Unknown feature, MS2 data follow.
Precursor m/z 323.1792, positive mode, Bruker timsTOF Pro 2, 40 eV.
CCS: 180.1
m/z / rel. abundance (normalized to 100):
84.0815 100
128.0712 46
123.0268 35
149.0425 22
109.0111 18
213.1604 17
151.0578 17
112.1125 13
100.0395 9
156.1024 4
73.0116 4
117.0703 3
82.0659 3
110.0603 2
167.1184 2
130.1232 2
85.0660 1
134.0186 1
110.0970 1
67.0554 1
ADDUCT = [M+H]+
FORMULA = C17H26N2O2S
SMILES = CCOC1CCN(C(=O)NCC(C)Sc2ccccc2)CC1
